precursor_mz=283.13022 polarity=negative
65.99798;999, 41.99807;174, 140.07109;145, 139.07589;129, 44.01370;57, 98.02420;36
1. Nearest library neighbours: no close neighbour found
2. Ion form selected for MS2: [M-H]-
3. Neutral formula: C13H20N2O5
4. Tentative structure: COc1cc(C(=O)NC(CCO)C2CCOCC2)on1
5. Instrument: Orbitrap ID-X
6. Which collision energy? 30% (normalized)
